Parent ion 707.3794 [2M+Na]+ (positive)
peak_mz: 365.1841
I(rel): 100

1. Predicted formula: C20H26N2O3
2. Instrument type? Bruker timsTOF Pro 2
3. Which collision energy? 40 eV
4. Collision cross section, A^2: 264.4
